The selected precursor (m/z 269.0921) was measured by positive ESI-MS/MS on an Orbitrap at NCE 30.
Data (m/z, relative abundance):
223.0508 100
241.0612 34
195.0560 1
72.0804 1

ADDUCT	[M+H]+
NEUTRAL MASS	268.0848
FORMULA	C15H12N2O3
FRAGMENTS	241.0612 C13H9N2O3+; 223.0508 C13H7N2O2+
NEUTRAL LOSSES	C2H4 (ethylene) to 241.0612, C2H6O (ethanol) to 223.0508
SMILES	CCOC(=O)c1c[nH]c2c(ccc3cccnc32)c1=O
